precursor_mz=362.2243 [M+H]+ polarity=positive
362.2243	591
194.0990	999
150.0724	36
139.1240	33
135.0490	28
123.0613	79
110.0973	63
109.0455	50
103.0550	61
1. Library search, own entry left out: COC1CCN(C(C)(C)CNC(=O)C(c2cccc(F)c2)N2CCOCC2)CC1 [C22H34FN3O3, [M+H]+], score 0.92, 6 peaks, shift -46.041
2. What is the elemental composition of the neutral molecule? C20H28FN3O2
3. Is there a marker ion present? 109.0455 = fluorobenzyl
4. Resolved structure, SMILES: CN1CCCC12CCN(C(=O)C(c1cccc(F)c1)N1CCOCC1)C2
5. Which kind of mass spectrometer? Bruker timsTOF Pro 2
6. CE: 20/40/60 eV combined
7. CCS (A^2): 187.9
